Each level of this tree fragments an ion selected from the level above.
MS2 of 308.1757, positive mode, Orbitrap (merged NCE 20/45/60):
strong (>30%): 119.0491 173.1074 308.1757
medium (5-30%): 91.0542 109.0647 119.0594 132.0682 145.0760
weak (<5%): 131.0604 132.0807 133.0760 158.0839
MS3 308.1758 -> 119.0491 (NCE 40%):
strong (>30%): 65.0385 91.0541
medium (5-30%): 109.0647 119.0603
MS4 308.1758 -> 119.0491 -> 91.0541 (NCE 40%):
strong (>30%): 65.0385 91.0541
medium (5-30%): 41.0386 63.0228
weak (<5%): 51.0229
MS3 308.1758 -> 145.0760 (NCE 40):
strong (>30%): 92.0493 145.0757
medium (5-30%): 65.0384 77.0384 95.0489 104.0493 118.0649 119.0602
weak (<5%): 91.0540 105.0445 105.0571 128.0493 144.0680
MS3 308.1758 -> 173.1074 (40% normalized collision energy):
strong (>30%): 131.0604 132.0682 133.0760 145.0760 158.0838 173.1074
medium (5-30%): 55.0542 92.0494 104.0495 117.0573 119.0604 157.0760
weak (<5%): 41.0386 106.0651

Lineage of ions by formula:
C19H22N3O+ -(C11H15N3)-> C8H7O+ -(CO)-> C7H7+
C19H22N3O+ -(C10H13NO)-> C9H9N2+
C19H22N3O+ -(C8H9NO)-> C11H13N2+
{"adduct": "[M+H]+", "formula": "C19H21N3O", "smiles": "c1(C(=O)NCc2nc3ccccc3n2CCC)cccc(C)c1"}
